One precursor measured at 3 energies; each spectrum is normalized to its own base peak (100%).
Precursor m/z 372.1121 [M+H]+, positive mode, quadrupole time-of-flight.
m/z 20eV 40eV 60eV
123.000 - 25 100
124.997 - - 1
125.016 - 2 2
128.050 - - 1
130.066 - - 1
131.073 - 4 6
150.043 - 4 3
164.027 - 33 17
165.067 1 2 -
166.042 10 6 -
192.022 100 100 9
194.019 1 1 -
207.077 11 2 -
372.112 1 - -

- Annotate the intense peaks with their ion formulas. 207.077 C10H11N2O3+, 192.022 C10H7ClNO+, 164.027 C9H7ClN+
- Predicted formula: C19H18ClN3O3
- Which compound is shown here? 3-chloro-N-(5-acetamido-2-methoxyphenyl)-1-methyl-1H-indole-2-carboxamide
- Report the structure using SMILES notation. c12ccccc1c(Cl)c(C(=O)Nc1cc(NC(C)=O)ccc1OC)n2C
